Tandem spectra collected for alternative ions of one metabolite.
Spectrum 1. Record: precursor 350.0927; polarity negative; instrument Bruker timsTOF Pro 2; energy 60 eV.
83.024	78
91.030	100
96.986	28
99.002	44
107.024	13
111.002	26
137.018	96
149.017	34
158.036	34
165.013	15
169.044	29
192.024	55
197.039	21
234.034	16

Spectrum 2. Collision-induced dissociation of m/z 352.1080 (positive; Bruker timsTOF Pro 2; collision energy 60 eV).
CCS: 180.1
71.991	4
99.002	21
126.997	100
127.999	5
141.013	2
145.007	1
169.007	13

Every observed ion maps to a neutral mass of 351.1000 from 350.0927 as [M-H]-; 351.1007 from 352.1080 as [M+H]+.
Q: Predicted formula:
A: C14H17N5O4S
Q: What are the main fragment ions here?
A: from the [M+H]+ precursor, 169.007 C6H5N2O2S+, 126.997 C4H3N2OS+, 99.002 C3H3N2S+
Q: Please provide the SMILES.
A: COC1CC(c2nc(C)no2)N(C(=O)c2csc(NC(C)=O)n2)C1
